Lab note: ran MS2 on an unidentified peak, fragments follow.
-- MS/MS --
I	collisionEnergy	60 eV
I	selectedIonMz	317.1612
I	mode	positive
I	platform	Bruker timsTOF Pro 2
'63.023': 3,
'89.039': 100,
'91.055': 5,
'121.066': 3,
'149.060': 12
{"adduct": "[M+H]+", "precursor_ion": "C16H21N4O3+", "diagnostic_ions": "91.055 = benzyl/tropylium", "formula": "C16H20N4O3", "groups": "amide, methoxy, benzene ring, piperidine", "smiles": "COCc1ccc(C(=O)N2CCCC(c3nc(=O)[nH][nH]3)C2)cc1"}
